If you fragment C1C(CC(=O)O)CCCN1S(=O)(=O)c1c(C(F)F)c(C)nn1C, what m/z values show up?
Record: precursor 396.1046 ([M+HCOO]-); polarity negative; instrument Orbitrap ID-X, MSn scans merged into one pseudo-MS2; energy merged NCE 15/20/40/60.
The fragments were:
350.0988: 1.00 (C13H18F2N3O4S-), 145.0580: 0.22 (C6H7F2N2-), 64.9699: 0.15 (HO2S-), 84.0252: 0.15, 306.1089: 0.09 (C12H18F2N3O2S-), 125.0518: 0.06 (C6H6FN2-)
63.9621: 0.06 (O2S-), 79.0298: 0.05, 64.0190: 0.04, 209.0198: 0.03 (C6H7F2N2O2S-), 50.0033: 0.03, 91.0298: 0.02 (C5H3N2-)
